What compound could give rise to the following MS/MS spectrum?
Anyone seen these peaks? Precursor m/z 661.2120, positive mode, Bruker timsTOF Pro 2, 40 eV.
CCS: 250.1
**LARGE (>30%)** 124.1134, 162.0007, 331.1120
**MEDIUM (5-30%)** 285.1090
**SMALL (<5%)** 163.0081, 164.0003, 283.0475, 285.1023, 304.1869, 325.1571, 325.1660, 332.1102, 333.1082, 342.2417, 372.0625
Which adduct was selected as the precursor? [2M+H]+
Neutral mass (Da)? 330.1038
Formula, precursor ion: C34H37N4O6S2+
For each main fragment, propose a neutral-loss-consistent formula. 162.0007 C8H4NOS+; 124.1134 C8H14N+
Fragment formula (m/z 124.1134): C8H14N+
Formula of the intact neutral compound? C17H18N2O3S
DBE: 10
Contained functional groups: carboxylic acid, amide, benzene ring, pyrrolidine, thiazole
Elucidated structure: O=C(O)C1CC2CCCCC2N1C(=O)c1ccc2ncsc2c1
